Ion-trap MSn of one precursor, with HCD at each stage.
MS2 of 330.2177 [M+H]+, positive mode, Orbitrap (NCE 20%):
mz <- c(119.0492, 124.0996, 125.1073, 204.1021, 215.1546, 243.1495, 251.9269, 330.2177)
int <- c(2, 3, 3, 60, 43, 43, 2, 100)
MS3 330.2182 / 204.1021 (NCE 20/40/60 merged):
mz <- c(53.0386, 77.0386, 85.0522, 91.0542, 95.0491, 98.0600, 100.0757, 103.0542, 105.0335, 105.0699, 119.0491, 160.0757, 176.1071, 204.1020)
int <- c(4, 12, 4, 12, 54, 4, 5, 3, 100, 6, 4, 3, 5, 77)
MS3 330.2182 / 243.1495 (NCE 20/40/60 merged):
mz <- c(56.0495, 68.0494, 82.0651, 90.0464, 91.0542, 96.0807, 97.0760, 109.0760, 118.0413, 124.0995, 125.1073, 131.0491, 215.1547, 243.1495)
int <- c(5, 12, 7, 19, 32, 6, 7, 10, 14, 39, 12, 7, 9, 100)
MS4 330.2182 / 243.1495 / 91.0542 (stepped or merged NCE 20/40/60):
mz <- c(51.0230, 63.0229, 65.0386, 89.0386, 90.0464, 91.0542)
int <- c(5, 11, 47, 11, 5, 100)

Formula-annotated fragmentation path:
C19H28N3O2+, minus C7H14N2 gives C12H14NO2+
C19H28N3O2+, minus C4H9NO gives C15H19N2O+, minus C8H12N2O gives C7H7+
Formula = C19H27N3O2
Name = Bavisant
Smiles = N1(C(=O)c2ccc(CN3CCOCC3)cc2)CCN(C2CC2)CC1
